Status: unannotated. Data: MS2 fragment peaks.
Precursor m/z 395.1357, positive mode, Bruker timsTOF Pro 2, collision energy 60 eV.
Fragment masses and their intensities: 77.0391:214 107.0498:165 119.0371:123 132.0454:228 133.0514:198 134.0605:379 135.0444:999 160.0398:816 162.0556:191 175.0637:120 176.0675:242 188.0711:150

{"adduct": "[M+H]+", "fragments": "162.0556 C9H8NO2+; 160.0398 C9H6NO2+; 135.0444 C8H7O2+; 134.0605 C8H8NO+; 132.0454 C8H6NO+; 119.0371 C5H3N4+; 107.0498 C7H7O+; 77.0391 C6H5+", "diagnostic_ions": "77.0391 = phenyl", "formula": "C20H18N4O5", "rdbe": "14", "groups": "carboxylic acid; amide; benzene ring", "smiles": "c1(C(=O)O)cccc(CNC(=O)c2nnn(-c3ccc4c(c3)OCCO4)c2C)c1"}
